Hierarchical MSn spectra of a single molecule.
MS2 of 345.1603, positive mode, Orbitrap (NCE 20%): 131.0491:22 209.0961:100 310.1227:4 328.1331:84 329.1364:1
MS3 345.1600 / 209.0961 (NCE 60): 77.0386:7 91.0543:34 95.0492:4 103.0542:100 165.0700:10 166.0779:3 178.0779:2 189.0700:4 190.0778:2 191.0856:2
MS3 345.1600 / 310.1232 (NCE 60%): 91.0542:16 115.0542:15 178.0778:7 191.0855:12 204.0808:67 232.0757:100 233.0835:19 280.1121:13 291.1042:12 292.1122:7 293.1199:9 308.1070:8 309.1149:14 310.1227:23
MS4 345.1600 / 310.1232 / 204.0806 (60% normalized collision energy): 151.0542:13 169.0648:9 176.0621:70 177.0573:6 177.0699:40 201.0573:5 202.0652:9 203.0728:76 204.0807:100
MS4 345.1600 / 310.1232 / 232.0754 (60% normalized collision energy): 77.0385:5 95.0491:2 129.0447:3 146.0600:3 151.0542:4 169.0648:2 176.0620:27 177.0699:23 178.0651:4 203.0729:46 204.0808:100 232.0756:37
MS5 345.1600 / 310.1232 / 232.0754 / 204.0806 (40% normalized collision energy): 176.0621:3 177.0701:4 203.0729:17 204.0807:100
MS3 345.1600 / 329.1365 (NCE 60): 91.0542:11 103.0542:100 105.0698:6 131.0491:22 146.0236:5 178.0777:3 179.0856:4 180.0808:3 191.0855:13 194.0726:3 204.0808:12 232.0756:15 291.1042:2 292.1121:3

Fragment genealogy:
C22H21N2O2+, minus C7H8N2O gives C15H13O+
C22H21N2O2+, minus H5NO gives C22H16NO+, minus C7H6O gives C15H10N+
C22H21N2O2+, minus H5NO gives C22H16NO+, minus C6H6 gives C16H10NO+, minus CO gives C15H10N+
{"adduct": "[M+H]+", "formula": "C22H20N2O2", "smiles": "NC(=O)c1ccccc1NC(=O)c1ccccc1CCc1ccccc1"}
